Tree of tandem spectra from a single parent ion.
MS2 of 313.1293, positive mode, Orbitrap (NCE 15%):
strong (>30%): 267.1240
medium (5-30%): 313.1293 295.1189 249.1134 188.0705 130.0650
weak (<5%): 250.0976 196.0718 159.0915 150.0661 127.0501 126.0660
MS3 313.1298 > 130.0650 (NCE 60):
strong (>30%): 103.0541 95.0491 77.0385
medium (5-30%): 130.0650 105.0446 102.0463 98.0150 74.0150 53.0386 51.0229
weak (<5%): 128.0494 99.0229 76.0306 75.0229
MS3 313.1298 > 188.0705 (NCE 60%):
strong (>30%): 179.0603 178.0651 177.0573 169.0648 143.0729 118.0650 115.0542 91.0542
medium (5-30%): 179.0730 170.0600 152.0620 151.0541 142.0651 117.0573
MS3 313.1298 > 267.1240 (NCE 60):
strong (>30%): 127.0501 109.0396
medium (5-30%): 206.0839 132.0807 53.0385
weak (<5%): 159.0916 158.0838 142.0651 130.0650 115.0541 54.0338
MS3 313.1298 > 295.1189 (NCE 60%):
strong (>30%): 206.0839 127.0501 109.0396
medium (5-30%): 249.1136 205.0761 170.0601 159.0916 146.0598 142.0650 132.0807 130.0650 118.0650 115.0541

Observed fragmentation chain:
C16H17N4O3+ -(C7H9N3O3)-> C9H8N+
C16H17N4O3+ -(C5H7N3O)-> C11H10NO2+
C16H17N4O3+ -(CH2O2)-> C15H15N4O+
C16H17N4O3+ -(H2O)-> C16H15N4O2+
ADDUCT	[M+H]+
FORMULA	C16H16N4O3
SMILES	Cc1cc(C(=O)NC(Cc2c[nH]c3ccccc23)C(=O)O)n[nH]1
